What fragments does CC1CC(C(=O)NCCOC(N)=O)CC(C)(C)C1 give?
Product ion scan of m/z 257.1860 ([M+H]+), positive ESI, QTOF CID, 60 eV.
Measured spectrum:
{[69.070,45%] [C5H9+]  [72.045,39%] [C3H6NO+]  [81.071,18%] [C6H9+]  [83.050,14%] [C5H7O+]  [83.085,100%] [C6H11+]  [91.054,27%] [C7H7+]  [98.059,25%] [C5H8NO+]  [196.170,64%] [C12H22NO+]}
CCS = 163.7
